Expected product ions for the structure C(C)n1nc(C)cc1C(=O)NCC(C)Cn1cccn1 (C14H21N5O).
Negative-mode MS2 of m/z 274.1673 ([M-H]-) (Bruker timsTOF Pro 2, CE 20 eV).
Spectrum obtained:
- > 30 %: 81.0460, 109.0775, 274.1673
- 5–30 %: 67.0310, 164.0837, 246.1368
